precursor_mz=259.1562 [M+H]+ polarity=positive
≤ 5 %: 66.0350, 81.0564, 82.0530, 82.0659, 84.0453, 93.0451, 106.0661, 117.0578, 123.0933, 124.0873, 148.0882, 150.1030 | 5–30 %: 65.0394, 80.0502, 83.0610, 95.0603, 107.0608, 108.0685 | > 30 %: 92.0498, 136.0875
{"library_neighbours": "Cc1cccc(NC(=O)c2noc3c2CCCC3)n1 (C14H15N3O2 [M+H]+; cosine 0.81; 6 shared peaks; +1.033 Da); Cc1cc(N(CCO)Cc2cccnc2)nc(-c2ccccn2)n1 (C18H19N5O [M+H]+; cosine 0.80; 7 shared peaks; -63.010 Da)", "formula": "C14H18N4O", "fragments": "136.0875 C7H10N3+, 108.0685 C6H8N2+, 92.0498 C6H6N+", "groups": "alcohol, pyridine, pyrimidine", "name": "2-[(2,6-dimethylpyrimidin-4-yl)[(pyridin-3-yl)methyl]amino]ethan-1-ol", "smiles": "Cc1cc(N(CCO)Cc2cccnc2)nc(C)n1", "instrument": "Bruker timsTOF Pro 2", "collision_energy": "60 eV", "ccs": "162.9"}
